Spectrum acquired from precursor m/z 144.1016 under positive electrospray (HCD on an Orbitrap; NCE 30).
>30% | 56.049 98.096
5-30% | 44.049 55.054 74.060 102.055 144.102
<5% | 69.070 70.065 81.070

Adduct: [M+H]+
Precursor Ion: C7H14NO2+
Fragments: 98.096 C6H12N+; 74.060 C3H8NO+; 56.049 C3H6N+
Formula: C7H13NO2
Groups: carboxylic acid, tertiary amine
Smiles: CC1CN(C(C)C(=O)O)C1
